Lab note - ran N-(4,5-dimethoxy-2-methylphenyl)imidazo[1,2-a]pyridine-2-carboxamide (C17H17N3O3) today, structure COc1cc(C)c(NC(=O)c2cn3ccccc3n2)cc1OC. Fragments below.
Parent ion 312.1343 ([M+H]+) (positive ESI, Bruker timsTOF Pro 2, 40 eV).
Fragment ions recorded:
w (up to 5%) | 250.097 [C15H12N3O+]
m (5 to 30%) | 117.045 [C7H5N2+], 278.093 [C16H12N3O2+], 90.034
s (over 30%) | 145.040 [C8H5N2O+]
CCS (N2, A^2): 173.8
